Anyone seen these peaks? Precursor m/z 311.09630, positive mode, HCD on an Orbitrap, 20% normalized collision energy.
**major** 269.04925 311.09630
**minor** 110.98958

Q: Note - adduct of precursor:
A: [M+H]+
Q: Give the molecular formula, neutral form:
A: C16H14N4OS
Q: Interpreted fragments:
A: 269.04925 C13H9N4OS+
Q: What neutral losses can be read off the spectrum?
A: C3H6 (propene) to 269.04925
Q: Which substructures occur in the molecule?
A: benzene ring; thiophene; imidazole
Q: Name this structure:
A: 1-(PROPAN-2-YL)-6-[5-(THIOPHEN-2-YL)-1,2,4-OXADIAZOL-3-YL]-1H-1,3-BENZODIAZOLE
Q: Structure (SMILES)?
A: CC(C)n1cnc2ccc(-c3noc(-c4cccs4)n3)cc21
